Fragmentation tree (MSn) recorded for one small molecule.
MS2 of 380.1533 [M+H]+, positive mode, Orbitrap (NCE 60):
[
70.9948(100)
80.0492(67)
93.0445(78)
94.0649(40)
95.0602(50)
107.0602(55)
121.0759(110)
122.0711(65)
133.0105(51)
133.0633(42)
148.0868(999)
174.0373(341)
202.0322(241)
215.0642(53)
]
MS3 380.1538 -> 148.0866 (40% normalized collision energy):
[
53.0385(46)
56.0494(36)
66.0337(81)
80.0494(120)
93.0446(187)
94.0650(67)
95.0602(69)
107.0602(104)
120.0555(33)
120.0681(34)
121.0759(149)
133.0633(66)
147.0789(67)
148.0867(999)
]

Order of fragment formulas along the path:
C20H22N5OS+ -(C12H12N2OS)-> C8H10N3+
- Suggest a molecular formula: C20H21N5OS
- Identify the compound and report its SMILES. Cc1ccc(N2CC(N(C)C(=O)c3sc(-c4ccccc4)nc3C)C2)nn1
